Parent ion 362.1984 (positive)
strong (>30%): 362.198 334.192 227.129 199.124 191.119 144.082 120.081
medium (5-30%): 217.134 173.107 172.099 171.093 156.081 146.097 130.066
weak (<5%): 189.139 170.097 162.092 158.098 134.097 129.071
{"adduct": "[M+H]+", "formula": "C21H23N5O", "precursor_ion": "C21H24N5O+", "rdbe": "13", "smiles": "c1ccccc1-n1nnc2c1CCN(C(C)C(=O)Nc1ccccc1C)C2", "instrument": "Bruker timsTOF Pro 2", "collision_energy": "20 eV", "ccs": "191.5"}
